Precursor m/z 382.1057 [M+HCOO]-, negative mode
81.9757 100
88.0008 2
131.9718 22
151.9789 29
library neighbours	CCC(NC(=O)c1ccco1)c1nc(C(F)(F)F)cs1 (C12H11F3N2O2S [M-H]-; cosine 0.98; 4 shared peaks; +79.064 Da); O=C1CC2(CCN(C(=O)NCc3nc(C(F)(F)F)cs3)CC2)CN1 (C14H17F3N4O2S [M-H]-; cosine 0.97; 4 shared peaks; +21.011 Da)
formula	C13H18F3N3O2S
groups	urea, thiazole, trifluoromethyl
smiles	N(C(=O)NCc1nc(C(F)(F)F)cs1)C1CCOC(C)(C)C1
instrument	Bruker timsTOF Pro 2
collision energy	60 eV
ccs	190.4
